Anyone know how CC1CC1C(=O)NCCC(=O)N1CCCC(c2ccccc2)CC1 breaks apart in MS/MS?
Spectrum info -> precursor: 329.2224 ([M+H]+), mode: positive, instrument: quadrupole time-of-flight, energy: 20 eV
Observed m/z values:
m/z	rel_int
83.049	6
112.076	4
154.087	50
176.144	100
230.154	25
247.181	16
329.223	85
Ion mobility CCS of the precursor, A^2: 187.2
